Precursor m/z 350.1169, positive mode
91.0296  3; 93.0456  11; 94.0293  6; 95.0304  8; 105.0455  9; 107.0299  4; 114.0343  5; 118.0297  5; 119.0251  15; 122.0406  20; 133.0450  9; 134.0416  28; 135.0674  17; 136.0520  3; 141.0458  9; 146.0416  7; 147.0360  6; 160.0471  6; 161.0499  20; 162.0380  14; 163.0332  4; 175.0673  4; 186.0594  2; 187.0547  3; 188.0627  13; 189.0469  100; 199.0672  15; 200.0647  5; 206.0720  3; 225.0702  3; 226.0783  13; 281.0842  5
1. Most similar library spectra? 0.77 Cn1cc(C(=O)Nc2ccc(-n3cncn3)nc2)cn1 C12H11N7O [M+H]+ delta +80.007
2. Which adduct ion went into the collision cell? [M+H]+
3. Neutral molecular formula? C17H12FN7O
4. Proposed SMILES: O=C(Nc1ccc(-n2cncn2)nc1)c1cnn(-c2ccccc2F)c1
5. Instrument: Bruker timsTOF Pro 2
6. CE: 60 eV
7. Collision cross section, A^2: 194.0
